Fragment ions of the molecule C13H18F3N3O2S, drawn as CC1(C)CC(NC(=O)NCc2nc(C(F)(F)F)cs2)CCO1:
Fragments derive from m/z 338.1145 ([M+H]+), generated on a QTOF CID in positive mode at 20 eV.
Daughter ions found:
# dominant (over 30%)
183.020
# intermediate (5 to 30%)
95.086	113.097	165.994	226.026
# minor (up to 5%)
74.061	208.999	338.116
Collision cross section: 170.2
